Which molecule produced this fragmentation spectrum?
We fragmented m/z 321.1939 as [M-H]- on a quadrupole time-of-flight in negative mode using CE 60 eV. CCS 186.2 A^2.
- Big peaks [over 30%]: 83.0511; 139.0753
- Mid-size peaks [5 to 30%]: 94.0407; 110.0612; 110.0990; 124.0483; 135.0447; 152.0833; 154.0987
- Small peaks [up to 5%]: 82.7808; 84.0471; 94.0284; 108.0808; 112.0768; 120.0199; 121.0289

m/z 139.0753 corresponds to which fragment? C8H11O2-
Based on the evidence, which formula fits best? C16H26N4O3
In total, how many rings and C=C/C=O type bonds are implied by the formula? 6
Moieties: methoxy; urea; pyrazole
Report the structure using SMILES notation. c1(NC(=O)N2CCOCC3(CCC3)C2)cc(CCOC)nn1C
